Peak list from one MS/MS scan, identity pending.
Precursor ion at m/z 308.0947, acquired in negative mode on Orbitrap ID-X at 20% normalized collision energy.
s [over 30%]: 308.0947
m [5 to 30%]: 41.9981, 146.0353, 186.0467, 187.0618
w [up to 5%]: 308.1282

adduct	[M-H]-
formula	C16H12FN5O
smiles	O=C(NN=Cc1cn[nH]c1-c1ccc(F)cc1)c1ccncc1
